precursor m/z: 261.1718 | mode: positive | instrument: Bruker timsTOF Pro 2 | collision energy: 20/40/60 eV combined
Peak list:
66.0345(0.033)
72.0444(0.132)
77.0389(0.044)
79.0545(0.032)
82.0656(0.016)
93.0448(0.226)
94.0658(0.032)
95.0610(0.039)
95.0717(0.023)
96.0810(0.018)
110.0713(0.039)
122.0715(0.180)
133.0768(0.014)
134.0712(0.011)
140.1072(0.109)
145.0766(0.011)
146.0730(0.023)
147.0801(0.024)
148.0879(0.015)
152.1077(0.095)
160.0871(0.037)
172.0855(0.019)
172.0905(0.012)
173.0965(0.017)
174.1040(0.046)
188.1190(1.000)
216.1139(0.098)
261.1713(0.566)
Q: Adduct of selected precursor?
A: [M+H-H2O]+
Q: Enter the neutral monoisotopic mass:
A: 278.1743
Q: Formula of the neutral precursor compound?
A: C14H22N4O2
Q: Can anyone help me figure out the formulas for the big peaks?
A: 216.1139 C12H14N3O+; 188.1190 C11H14N3+; 174.1040 C10H12N3+; 152.1077 C9H14NO+; 140.1072 C8H14NO+; 122.0715 C6H8N3+; 93.0448 C5H5N2+; 72.0444 C3H6NO+
Q: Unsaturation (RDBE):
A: 6
Q: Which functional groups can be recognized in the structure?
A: amide, alcohol, piperidine
Q: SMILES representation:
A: Cc1nccnc1N1CCCC(O)(CC(=O)N(C)C)C1
